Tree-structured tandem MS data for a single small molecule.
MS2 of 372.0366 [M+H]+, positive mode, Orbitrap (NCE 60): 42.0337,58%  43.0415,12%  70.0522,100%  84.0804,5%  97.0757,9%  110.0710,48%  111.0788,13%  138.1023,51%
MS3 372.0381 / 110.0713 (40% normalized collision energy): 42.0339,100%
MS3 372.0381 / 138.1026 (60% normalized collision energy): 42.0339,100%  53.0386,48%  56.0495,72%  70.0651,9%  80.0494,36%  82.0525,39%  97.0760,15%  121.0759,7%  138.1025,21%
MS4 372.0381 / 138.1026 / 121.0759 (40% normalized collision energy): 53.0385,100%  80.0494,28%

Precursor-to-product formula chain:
C14H19BrN3O2S+, minus C9H11BrO2S gives C5H8N3+
C14H19BrN3O2S+, minus C7H7BrO2S gives C7H12N3+, minus H3N gives C7H9N2+
- Provide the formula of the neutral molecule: C14H18BrN3O2S
- Structure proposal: Cc1nn(C(C)C)c(C)c1NS(=O)(=O)c1ccc(Br)cc1
